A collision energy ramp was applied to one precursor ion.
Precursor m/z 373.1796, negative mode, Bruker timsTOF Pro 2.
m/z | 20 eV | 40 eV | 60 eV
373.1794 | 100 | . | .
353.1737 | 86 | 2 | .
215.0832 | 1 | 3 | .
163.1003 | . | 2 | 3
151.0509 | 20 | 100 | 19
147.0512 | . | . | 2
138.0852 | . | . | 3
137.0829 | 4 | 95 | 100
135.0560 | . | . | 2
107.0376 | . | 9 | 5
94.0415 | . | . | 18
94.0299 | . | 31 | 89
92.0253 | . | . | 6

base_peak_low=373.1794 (C18H22FN6O2-); base_peak_high=137.0829 (C6H9N4-)
Q: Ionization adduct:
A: [M-H]-
Q: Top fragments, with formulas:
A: 353.1737 C18H21N6O2-; 151.0509 C7H7N2O2-; 137.0829 C6H9N4-; 94.0415 C4H4N3-; 94.0299 C5H4NO-
Q: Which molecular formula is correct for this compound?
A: C18H23FN6O2
Q: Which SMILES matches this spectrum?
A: CN(CC1CC(F)CN1c1ccnc(N(C)C)n1)C(=O)c1ncccc1O
